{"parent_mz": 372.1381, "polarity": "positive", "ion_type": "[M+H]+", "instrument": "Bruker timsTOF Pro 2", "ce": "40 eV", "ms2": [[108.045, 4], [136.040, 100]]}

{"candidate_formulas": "C19H21N3O3S (+1.2 ppm), C14H28Cl2N3O2P (+3.2 ppm), C12H24ClFN5O3P (+5.1 ppm), C20H22NO4P (+5.9 ppm); 93 CHNOPSFCl formulas within 10 ppm", "formula": "C19H21N3O3S", "smiles": "Cc1ccc(C(=O)N2CSCC2C(=O)Nc2ccc(C)c(C)c2)c(=O)[nH]1"}
